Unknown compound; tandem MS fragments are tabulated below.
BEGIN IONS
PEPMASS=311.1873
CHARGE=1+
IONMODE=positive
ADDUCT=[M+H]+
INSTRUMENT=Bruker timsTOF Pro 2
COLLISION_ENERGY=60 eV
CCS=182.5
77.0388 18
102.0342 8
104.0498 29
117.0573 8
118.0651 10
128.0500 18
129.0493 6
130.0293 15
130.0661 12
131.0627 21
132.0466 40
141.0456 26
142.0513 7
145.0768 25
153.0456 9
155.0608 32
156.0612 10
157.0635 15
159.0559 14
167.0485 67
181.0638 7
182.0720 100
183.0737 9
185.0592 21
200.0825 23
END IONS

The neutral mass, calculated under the [M+H]+ assumption, is 311.1873 - 1.0073 = 310.1800 Da.
For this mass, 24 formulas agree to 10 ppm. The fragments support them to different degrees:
C15H23FN4O2 -1.5 ppm, 31%
C18H22N4O +2.1 ppm, 83%
C8H20F2N10O +3.4 ppm, 48%
C10H26N6O3S +4.2 ppm, 49%
C11H19FN10 +7.1 ppm, 41%
Looks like C18H22N4O is the answer: fragments fit, +2.1 ppm, RDBE 10.
Annotated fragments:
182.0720 C11H8N3+, loss of C7H15NO
155.0608 C10H7N2+, loss of C8H16N2O
145.0768 C9H9N2+, loss of C9H14N2O
141.0456 C9H5N2+, loss of C9H18N2O
104.0498 C7H6N+, loss of C11H17N3O
Verdict: Cn1cc(NC(=O)N2CCC3(CCC3)C2)c(-c2ccccc2)n1 (formula C18H22N4O).
